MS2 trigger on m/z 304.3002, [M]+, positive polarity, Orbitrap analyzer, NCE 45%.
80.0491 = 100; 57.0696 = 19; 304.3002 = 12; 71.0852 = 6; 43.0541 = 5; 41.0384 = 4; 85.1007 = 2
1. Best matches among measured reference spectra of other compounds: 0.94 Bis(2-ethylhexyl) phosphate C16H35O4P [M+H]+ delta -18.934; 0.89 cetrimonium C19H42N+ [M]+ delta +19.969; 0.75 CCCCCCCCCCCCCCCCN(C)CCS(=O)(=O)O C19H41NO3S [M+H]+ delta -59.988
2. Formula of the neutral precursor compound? C21H38N+
3. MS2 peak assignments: 80.0491 C5H6N+, 71.0852 C5H11+, 57.0696 C4H9+
4. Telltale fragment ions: 57.0696 = butyl cation
5. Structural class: Pyridines and derivatives / Pyridinium derivatives
6. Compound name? Cetylpyridinium
7. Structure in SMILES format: CCCCCCCCCCCCCCCC[n+]1ccccc1
